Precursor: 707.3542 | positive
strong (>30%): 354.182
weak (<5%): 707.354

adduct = [2M+H]+
formula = C20H23N3O3
precursor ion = C40H47N6O6+
instrument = Bruker timsTOF Pro 2
collision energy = 20 eV
ccs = 250.2
